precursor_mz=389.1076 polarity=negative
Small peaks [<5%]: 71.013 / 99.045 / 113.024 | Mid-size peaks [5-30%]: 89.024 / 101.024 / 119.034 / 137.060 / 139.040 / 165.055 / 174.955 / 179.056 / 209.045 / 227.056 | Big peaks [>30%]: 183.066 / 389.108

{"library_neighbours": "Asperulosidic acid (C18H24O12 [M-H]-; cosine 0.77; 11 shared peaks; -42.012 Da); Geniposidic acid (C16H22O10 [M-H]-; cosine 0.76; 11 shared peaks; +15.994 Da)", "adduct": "[M-H]-", "formula": "C16H22O11", "class": "Terpene glycosides", "np_class": "Terpenoids / Monoterpenoids / Iridoids monoterpenoids", "smiles": "O=C(O)C1=COC(OC2OC(CO)C(O)C(O)C2O)C2C(CO)=CC(O)C12", "name": "Deacetylasperulosidic acid", "instrument": "Orbitrap ID-X", "collision_energy": "20% (normalized)"}
